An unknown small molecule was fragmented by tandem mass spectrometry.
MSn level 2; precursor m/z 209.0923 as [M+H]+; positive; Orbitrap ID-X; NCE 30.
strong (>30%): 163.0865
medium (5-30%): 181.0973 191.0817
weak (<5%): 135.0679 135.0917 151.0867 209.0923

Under [M+H]+, neutral M equals 209.0923 - 1.0073 = 208.0850 Da.
Only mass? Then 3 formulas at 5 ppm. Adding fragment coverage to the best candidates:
C10H12N2O3 +1.1 ppm, 100%
C8H14F2N2S +2.2 ppm, 0%
C7H13FN2O4 -4.4 ppm, 0%
The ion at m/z 163.0865 discriminates the candidates: C10H12N2O3 gives C9H11N2O+, while C8H14F2N2S offers no subformula.
The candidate C10H12N2O3 wins on explained fragment intensity; error +1.1 ppm, RDBE 6.
Main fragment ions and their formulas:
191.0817 C10H11N2O2+, loss of water (H2O)
181.0973 C9H13N2O2+, loss of carbon monoxide (CO)
163.0865 C9H11N2O+, loss of formic acid (or H2O + CO) (CH2O2)
135.0917 C8H11N2+, loss of C2H2O3
Pieces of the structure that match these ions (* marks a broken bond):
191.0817 *C(=O)Cn1ncc2c(c1=O)CCCC2
163.0865 *Cn1ncc2c(c1=O)CCCC2
With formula C10H12N2O3, the structure that explains the spectrum is O=C(O)Cn1ncc2c(c1=O)CCCC2.
